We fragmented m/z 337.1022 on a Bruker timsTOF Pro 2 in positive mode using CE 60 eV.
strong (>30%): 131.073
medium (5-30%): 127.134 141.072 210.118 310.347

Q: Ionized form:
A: [M+H]+
Q: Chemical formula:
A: C16H17FN2O3S
Q: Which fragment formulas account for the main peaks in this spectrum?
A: 131.073 C9H9N+
Q: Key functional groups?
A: methoxy; primary amine; sulfonamide; benzene ring; aryl fluoride
Q: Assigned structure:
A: COc1cc(F)ccc1S(=O)(=O)NC1Cc2ccccc2C1N
Q: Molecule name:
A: N-[(1R,2R)-1-amino-2,3-dihydro-1H-inden-2-yl]-4-fluoro-2-methoxybenzene-1-sulfonamide
